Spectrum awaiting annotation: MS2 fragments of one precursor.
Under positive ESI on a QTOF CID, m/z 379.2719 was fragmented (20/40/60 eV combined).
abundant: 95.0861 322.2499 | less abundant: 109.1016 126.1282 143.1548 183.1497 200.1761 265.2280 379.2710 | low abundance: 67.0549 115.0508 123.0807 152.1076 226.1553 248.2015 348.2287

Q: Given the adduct [M+H]+, what is the neutral mass? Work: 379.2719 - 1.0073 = 378.2646 Da.
Even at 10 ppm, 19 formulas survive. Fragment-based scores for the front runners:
C20H34N4O3 +4.1 ppm, 100%
C14H35N8O2P +6.8 ppm, 100%
C13H31FN10O2 +8.1 ppm, 100%
Parsimony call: C20H34N4O3 (+4.1 ppm, RDBE 6) beats C14H35N8O2P, which covers the fragments equally but needs more heteroatom kinds.
Fragment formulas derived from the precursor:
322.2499 C18H32N3O2+, loss of C2H3NO
265.2280 C16H29N2O+, loss of C4H6N2O2
200.1761 C10H22N3O+, loss of C10H13NO2
126.1282 C8H16N+, loss of C12H19N3O3
95.0861 C7H11+, loss of C13H24N4O3
Our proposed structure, C1(C(=O)NCC2CCC(CNC(=O)CNC(=O)NC)CC2)CCC2CC2C1, matches the formula C20H34N4O3.
